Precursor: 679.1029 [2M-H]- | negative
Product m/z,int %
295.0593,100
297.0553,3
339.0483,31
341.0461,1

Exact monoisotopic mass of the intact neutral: 340.0551. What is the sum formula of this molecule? C14H16N2O4S2. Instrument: Bruker timsTOF Pro 2. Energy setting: 40 eV. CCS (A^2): 236.9.
